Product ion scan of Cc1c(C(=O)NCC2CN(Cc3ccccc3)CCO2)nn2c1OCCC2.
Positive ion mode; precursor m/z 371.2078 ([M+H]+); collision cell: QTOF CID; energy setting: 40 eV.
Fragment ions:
<pre>
91.0546 = 28 "C7H7+"
165.0662 = 100 "C8H9N2O2+"
167.0825 = 4 "C8H11N2O2+"
178.0979 = 3 "C9H12N3O+"
190.1234 = 9 "C12H16NO+"
229.1340 = 4
</pre>
CCS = 194.2
